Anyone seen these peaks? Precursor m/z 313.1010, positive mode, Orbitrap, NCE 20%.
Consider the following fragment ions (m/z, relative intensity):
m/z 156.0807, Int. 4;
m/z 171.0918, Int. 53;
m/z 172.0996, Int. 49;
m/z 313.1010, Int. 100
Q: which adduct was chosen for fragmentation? [M+H]+. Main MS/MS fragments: 172.0996 C11H12N2+, 171.0918 C11H11N2+, 156.0807 C11H10N+. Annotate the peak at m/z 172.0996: C11H12N2+. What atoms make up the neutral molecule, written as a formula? C17H16N2O2S. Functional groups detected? aniline nitrogen; benzene ring; indole. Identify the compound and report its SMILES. Nc1cccc2c1c1c(n2S(=O)(=O)c2ccccc2)CCC1. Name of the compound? 4-(phenylsulfonyl)-1,2,3,4-tetrahydrocyclopenta[b]indol-8-amine.
